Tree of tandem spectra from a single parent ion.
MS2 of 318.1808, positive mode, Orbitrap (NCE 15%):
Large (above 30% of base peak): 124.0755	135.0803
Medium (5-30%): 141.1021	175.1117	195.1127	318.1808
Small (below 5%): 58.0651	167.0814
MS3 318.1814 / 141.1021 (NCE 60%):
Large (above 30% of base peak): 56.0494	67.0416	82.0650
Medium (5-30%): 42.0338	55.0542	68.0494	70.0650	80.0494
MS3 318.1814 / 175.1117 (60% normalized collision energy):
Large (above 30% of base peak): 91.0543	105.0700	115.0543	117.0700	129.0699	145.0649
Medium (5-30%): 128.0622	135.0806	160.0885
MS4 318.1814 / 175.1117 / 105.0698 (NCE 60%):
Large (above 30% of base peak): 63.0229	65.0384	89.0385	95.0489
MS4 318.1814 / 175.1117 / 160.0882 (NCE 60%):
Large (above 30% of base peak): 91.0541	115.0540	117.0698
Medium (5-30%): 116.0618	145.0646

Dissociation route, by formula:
C17H24N3O3+, minus C10H11NO2 gives C7H13N2O+
1. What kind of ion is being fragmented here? [M+H]+
2. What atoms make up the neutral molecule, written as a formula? C17H23N3O3
3. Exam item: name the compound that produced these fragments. 3-(1-cyclopropyl-5-oxopyrrolidin-3-yl)-1-[(3-methoxy-5-methylphenyl)methyl]urea
4. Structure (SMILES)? COc1cc(C)cc(CNC(=O)NC2CC(=O)N(C3CC3)C2)c1
